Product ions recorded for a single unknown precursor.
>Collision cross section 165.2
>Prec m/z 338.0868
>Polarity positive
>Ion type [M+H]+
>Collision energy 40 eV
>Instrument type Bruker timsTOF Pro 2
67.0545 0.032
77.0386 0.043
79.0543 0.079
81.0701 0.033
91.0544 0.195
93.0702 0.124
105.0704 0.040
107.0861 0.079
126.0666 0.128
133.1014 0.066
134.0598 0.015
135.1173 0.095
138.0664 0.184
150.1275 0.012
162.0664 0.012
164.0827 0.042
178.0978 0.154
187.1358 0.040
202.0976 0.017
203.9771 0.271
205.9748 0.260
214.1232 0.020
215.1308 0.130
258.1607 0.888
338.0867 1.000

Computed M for [M+H]+: 338.0868 - 1.0073 = 337.0795
Allowing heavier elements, C15H20BrN3O fits at +1.6 ppm (RDBE 7).
How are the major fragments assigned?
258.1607 C15H20N3O+, loss of hydrogen bromide (BrH)
203.9771 C5H7BrN3O+, loss of C10H14
138.0664 C6H8N3O+, loss of C9H13Br
135.1173 C10H15+, loss of C5H6BrN3O
107.0861 C8H11+, loss of C7H10BrN3O
93.0702 C7H9+, loss of C8H12BrN3O
79.0543 C6H7+, loss of C9H14BrN3O
Conclusion: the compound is Cn1ncc(N2CC3CC4CC(C3)CC2C4)c(Br)c1=O, formula C15H20BrN3O.
